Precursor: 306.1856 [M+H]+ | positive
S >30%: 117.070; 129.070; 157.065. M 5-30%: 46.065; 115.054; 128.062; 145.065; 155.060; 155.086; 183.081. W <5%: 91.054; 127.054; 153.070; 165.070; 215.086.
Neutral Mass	305.1780
Formula	C21H23NO
Fragments	157.065 C11H9O+; 129.070 C10H9+; 117.070 C9H9+
Groups	tertiary amine; benzene ring
Smiles	CN(C)C(CCOc1cccc2ccccc12)c1ccccc1
Name	Dapoxetine
Instrument	Orbitrap ID-X
Collision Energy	NCE 60
